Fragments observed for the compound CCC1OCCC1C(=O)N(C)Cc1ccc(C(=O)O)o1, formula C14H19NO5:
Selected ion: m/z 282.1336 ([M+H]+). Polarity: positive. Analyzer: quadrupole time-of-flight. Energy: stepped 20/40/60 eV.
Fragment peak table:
high, >30% | 125.0238
mid, 5-30% | 79.0188 / 97.0289 / 156.0660 / 282.1341
low, <5% | 69.0345 / 81.0708 / 99.0811 / 127.0760 / 140.1077 / 156.1025 / 264.1239
CCS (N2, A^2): 160.3
